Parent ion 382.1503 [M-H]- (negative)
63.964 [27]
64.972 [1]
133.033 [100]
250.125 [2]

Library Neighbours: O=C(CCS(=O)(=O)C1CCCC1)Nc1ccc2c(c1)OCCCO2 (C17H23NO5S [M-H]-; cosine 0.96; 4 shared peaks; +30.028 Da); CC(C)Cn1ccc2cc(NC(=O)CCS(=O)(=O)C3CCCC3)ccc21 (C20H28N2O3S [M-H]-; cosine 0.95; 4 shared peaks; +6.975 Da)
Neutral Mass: 383.1567
Candidate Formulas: C17H20F3N5O2 (+1.7 ppm), C19H26FNO4S (+2.4 ppm), C19H21N5O4 (-4.6 ppm), C16H22FN5O5 (-7.6 ppm); 84 CHNOPSFCl formulas within 10 ppm
Formula: C19H26FNO4S
Smiles: O=C(CCS(=O)(=O)C1CCCC1)NC1(c2cccc(F)c2)CCOCC1
Name: 3-(cyclopentanesulfonyl)-N-[4-(3-fluorophenyl)oxan-4-yl]propanamide
Instrument: Bruker timsTOF Pro 2
Collision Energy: 40 eV
Ccs: 183.6
